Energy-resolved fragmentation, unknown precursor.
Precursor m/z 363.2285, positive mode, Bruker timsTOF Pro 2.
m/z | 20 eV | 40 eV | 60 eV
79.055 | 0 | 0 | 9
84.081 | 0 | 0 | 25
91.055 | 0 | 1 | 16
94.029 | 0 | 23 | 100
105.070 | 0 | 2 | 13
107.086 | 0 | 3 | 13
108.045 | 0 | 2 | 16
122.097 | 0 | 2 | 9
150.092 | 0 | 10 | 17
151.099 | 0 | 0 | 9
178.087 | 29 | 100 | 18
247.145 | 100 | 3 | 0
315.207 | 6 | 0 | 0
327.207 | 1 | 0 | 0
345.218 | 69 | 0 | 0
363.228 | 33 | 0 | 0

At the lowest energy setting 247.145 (C14H19N2O2+) is the base peak; at the highest, 94.029 (C5H4NO+) is.
Which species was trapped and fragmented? [M+H]+
Which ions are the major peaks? 345.218 C20H29N2O3+; 247.145 C14H19N2O2+; 178.087 C10H12NO2+; 150.092 C9H12NO+; 108.045 C6H6NO+; 107.086 C8H11+; 105.070 C8H9+; 94.029 C5H4NO+
Which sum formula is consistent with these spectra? C20H30N2O4
Which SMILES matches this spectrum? CC(C)Cc1cc(C(=O)N2CCCC2C2COCCC2(C)O)cc(O)n1
